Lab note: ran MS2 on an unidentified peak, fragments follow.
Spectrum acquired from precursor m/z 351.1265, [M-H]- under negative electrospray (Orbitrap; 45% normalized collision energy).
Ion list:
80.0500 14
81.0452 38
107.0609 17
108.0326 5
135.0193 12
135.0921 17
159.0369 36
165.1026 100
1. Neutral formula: C16H18F2N4O3
2. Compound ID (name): N-[6-(difluoromethoxy)pyridin-3-yl]-5-methyl-1-(oxan-4-yl)-1H-pyrazole-4-carboxamide
3. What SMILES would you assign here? Cc1c(C(=O)Nc2ccc(OC(F)F)nc2)cnn1C1CCOCC1
